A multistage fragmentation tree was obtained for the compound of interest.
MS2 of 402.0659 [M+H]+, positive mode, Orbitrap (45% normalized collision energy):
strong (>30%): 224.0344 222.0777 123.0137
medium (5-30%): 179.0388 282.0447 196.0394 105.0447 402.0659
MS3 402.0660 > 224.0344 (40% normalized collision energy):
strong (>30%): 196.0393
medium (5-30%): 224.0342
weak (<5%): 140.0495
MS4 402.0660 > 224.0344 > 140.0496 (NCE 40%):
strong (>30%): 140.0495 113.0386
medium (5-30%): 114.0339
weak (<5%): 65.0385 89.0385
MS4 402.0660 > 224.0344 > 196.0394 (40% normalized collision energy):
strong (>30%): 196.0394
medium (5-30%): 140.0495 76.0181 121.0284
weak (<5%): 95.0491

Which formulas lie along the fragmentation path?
C20H12N5O3S+ -(C7H6N4S)-> C13H6NO3+ -(CO)-> C12H6NO2+
- Determine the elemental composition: C20H11N5O3S
- Annotated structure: N=C1C(=Cc2coc3ccccc3c2=O)C(=O)N=C2SC(c3ccncc3)=NN12
